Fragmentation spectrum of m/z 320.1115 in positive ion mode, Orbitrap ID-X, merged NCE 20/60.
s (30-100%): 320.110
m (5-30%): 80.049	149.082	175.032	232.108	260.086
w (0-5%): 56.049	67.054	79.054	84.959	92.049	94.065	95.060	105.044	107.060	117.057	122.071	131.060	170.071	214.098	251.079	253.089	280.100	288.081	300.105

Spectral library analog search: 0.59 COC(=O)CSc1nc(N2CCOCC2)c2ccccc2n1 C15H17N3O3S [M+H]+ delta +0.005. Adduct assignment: [M+H]+. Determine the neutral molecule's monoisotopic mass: 319.1045. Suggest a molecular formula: C15H12F3N5. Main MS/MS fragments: 300.105 C15H12F2N5+, 280.100 C15H11FN5+. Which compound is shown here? N-(3-(trifluoromethyl)phenyl)-6,7-dihydro-5H-cyclopenta(d)(1,2,4)triazolo(1,5-a)pyrimidin-8-amine. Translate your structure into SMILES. C1CCc2nc3ncnn3c(Nc3cccc(C(F)(F)F)c3)c21.
